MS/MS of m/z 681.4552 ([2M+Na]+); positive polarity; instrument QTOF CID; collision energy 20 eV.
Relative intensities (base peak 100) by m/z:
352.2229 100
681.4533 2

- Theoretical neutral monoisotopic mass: 329.2328
- Neutral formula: C17H27N7
- Ion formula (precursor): C34H54N14Na+
- Product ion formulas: 352.2229 C17H27N7Na+
- double_bond_equivalents: 8
